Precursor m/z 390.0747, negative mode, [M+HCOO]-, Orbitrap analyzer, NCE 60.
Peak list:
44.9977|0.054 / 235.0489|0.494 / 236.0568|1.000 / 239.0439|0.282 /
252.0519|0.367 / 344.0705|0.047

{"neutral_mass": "345.0759", "precursor_ion": "C15H15F3N3O4S-", "fragments": "235.0489 C12H6F3N2-", "formula": "C14H14F3N3O2S", "rdbe": "8", "groups": "aniline nitrogen, sulfonamide, benzene ring, pyridine, trifluoromethyl", "smiles": "CN(C)S(=O)(=O)c1ccc(Nc2cccc(C(F)(F)F)c2)nc1"}
